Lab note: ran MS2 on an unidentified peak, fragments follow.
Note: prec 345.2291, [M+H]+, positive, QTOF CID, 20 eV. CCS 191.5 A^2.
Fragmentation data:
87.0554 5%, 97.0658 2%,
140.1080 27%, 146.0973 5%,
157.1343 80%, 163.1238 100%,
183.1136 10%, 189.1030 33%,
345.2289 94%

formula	C19H28N4O2
smiles	c1cccc(N2CCC(NC(=O)NCCNC(=O)C3CCCC3)C2)c1
name	N-(2-{[(1-phenylpyrrolidin-3-yl)carbamoyl]amino}ethyl)cyclopentanecarboxamide
